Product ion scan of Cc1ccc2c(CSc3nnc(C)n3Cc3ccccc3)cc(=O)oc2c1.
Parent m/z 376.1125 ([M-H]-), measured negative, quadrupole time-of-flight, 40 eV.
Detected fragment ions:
[114.014, 100.0%] [C3H4N3S-]|[131.060, 10.2%]|[173.059, 5.5%] [C11H9O2-]|[188.034, 3.7%]|[225.087, 2.7%]|[252.077, 10.4%]
